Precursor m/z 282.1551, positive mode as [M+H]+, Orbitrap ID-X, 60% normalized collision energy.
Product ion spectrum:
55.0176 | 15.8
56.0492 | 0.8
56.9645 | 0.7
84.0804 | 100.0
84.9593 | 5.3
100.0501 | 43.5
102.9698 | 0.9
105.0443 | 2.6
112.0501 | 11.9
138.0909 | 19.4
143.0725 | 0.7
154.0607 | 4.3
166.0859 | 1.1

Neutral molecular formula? C12H19N5O3. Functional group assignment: amide; piperidine. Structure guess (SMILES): Cn1cnn(CCC(=O)N2CCCCC2C(N)=O)c1=O.
